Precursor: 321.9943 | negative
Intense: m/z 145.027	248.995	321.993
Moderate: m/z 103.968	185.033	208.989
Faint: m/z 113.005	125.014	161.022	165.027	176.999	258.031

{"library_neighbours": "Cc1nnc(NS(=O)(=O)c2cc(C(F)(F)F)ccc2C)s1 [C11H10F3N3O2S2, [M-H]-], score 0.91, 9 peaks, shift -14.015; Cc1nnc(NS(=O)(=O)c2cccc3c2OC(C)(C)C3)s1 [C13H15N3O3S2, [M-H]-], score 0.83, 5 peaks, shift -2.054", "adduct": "[M-H]-", "candidate_formulas": "C7H5Cl2F2N9 (+0.8 ppm), C10H8F3N3O2S2 (+1.8 ppm), C15H11ClFNS2 (+3.2 ppm), C9H6N7O3PS (+7.8 ppm); 82 CHNOPSFCl formulas within 10 ppm", "formula": "C10H8F3N3O2S2", "rdbe": "7", "smiles": "c1cccc(S(=O)(=O)Nc2nnc(C)s2)c1C(F)(F)F", "instrument": "Bruker timsTOF Pro 2", "collision_energy": "stepped 20/40/60 eV", "ccs": "159.6"}
